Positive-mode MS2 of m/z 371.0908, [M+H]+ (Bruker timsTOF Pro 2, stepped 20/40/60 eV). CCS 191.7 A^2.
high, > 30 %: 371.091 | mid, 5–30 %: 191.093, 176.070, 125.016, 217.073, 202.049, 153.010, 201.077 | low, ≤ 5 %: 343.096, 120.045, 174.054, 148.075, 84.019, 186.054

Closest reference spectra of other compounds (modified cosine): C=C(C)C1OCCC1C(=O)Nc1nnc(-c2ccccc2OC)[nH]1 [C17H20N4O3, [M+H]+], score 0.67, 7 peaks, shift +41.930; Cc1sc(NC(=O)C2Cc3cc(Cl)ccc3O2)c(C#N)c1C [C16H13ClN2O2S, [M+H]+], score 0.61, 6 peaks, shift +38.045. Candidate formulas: C18H15ClN4O3 (+0.7 ppm), C18H17F3O3S (-4.1 ppm), C12H15F4N4O3P (+4.7 ppm), C8H18ClF3N6O3S (+9.1 ppm); 157 CHNOPSFCl formulas within 10 ppm. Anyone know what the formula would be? C18H15ClN4O3. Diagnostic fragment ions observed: 125.016 = chlorobenzyl. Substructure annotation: amide; methoxy; benzene ring; aryl chloride. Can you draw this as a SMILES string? COc1ccccc1-c1nnc(NC(=O)C2Cc3cc(Cl)ccc3O2)[nH]1.
